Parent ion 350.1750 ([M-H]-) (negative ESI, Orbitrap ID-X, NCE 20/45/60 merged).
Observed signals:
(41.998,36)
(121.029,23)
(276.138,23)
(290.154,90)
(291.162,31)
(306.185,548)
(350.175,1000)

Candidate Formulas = C22H25NO3 (-3.3 ppm), C15H30NO6P (+3.4 ppm), C10H22F5N7O (+4.8 ppm); 21 CHNOPSFCl formulas within 5 ppm
Formula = C22H25NO3
Fragments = 306.185 C21H24NO-; 291.162 C20H21NO-; 290.154 C20H20NO-; 41.998 CNO-
Class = Benzenoids / Tetralins
Name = Tamibarotene
Smiles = CC1(C)CCC(C)(C)c2cc(NC(=O)c3ccc(C(=O)O)cc3)ccc21
